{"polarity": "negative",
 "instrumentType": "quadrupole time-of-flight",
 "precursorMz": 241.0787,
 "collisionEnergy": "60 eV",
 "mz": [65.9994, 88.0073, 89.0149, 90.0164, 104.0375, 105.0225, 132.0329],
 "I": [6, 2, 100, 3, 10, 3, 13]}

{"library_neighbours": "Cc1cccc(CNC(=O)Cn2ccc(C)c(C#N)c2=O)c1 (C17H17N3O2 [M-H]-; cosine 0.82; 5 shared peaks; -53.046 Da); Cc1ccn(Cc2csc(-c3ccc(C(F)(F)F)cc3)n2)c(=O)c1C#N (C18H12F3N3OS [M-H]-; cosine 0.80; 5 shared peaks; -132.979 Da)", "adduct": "[M-H]-", "formula": "C14H11FN2O", "groups": "nitrile, benzene ring, pyridine, aryl fluoride", "smiles": "Cc1ccn(Cc2cccc(F)c2)c(=O)c1C#N"}
